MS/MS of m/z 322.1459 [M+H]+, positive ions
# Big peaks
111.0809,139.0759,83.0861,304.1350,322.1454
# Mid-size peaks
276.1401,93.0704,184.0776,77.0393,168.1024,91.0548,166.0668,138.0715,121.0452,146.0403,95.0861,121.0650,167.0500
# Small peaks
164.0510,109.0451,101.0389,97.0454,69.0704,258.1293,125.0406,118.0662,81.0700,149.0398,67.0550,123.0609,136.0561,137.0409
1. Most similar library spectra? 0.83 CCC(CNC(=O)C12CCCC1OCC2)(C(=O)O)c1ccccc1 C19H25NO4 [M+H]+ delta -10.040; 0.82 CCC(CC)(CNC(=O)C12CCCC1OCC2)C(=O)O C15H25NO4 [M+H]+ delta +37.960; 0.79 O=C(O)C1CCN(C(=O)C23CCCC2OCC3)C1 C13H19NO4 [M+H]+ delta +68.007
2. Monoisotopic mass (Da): 321.1376
3. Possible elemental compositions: C8H22F2N5O4P (+2.7 ppm), C17H20FNO4 (+3.1 ppm), C17H23NO3S (-3.9 ppm); 35 CHNOPSFCl formulas within 10 ppm
4. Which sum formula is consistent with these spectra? C17H20FNO4
5. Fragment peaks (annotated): 304.1350 C17H19FNO3+, 276.1401 C16H19FNO2+, 184.0776 C9H11FNO2+, 168.1024 C9H14NO2+, 139.0759 C8H11O2+, 111.0809 C7H11O+, 93.0704 C7H9+, 83.0861 C6H11+
6. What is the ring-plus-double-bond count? 8
7. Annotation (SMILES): O=C(O)C(CNC(=O)C12CCCC1OCC2)c1ccc(F)cc1
8. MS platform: Bruker timsTOF Pro 2
9. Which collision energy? 20/40/60 eV combined
10. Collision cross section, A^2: 170.4
